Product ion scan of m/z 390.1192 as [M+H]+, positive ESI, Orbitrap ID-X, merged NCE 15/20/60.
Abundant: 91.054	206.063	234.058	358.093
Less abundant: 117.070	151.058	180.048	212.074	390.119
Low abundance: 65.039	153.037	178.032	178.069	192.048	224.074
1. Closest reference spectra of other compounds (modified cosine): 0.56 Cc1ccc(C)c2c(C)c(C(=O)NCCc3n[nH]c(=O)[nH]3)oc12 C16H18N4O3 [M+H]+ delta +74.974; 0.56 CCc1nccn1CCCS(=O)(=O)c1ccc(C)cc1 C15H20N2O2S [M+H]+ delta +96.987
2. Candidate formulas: C20H23NO3S2 (0.0 ppm), C14H24N5O2PS2 (+2.6 ppm), C13H20FN7O2S2 (+3.9 ppm); 69 CHNOPSFCl formulas within 5 ppm
3. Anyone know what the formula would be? C20H23NO3S2
4. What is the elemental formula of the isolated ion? C20H24NO3S2+
5. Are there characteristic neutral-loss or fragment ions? 91.054 = benzyl/tropylium
6. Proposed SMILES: COC(=O)c1c(NC(=O)C(C)SCc2ccccc2)sc2c1CCCC2
